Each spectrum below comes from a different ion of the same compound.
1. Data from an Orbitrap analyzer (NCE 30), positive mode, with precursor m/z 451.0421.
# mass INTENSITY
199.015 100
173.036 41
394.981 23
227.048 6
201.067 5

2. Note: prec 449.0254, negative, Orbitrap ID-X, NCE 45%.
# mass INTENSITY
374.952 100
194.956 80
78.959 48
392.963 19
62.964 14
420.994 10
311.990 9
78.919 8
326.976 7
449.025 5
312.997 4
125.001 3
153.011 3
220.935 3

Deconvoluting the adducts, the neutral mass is 450.0348 from 451.0421 as [M+H]+, 450.0327 from 449.0254 as [M-H]-.
formula: C19H20BrN2O4P
fragments: from the [M-H]- precursor, 420.994 C17H15BrN2O4P-; 392.963 C15H11BrN2O4P-; 374.952 C15H9BrN2O3P-; 194.956 C7H4BrN2-; 78.959 O3P-
smiles: CCOP(=O)(Cc1ccc(C(=O)Nc2ccc(Br)cc2C#N)cc1)OCC
name: Ibrolipim
